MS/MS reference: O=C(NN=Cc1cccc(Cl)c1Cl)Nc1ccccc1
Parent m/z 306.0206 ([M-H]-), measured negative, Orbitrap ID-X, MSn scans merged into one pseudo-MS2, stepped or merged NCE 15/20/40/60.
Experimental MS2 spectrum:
intense: [186.9825 [C7H5Cl2N2-]]
moderate: [115.0301 [C7H3N2-], 151.0067 [C7H4ClN2-], 306.0198 [C14H10Cl2N3O-]]
faint: [114.0224 [C7H2N2-]]
